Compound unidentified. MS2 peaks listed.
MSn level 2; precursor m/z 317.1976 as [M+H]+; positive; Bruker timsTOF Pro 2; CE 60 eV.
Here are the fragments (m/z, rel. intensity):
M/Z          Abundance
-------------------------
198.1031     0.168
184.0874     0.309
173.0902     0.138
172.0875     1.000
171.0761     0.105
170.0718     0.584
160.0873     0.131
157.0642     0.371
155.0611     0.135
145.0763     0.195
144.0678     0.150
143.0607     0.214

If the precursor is [M+H]+, then M = 317.1976 - 1.0073 = 316.1903 Da.
Taking C17H24N4O2 from the 19 candidates at 10 ppm (+1.3 ppm error, RDBE 8).
Annotated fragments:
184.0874 C11H10N3+, loss of C6H15NO2
172.0875 C10H10N3+, loss of C7H15NO2
170.0718 C10H8N3+, loss of C7H17NO2
145.0763 C9H9N2+, loss of C8H16N2O2
143.0607 C9H7N2+, loss of C8H18N2O2
These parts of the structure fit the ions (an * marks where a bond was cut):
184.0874 *CC(*)Nc1ncnc2cccc(C)c12
172.0875 *C(*)Nc1ncnc2cccc(C)c12
170.0718 *C(*)Nc1ncnc2cccc(C)c12
145.0763 *c1ncnc2cccc(C)c12
The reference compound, Cc1cccc2ncnc(NC(CC(C)C)C(=O)NCCO)c12, has the formula C17H24N4O2.
